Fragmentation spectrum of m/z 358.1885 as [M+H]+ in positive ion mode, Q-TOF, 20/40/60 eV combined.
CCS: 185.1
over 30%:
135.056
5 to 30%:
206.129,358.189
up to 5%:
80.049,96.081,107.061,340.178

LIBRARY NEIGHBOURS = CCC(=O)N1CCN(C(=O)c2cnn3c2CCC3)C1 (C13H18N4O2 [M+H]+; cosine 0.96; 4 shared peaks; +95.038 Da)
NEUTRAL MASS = 357.1801
FORMULA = C18H23N5O3
PRECURSOR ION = C18H24N5O3+
FRAGMENTS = 206.129 C11H16N3O+; 135.056 C7H7N2O+; 80.049 C5H6N+
GROUPS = amide, alcohol, piperidine, pyrazole
SMILES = O=C(c1cnn2c1CCC2)N1CCCC(O)(Cc2nc(C3CC3)no2)C1
NAME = 3-[(3-cyclopropyl-1,2,4-oxadiazol-5-yl)methyl]-1-{4H,5H,6H-pyrrolo[1,2-b]pyrazole-3-carbonyl}piperidin-3-ol
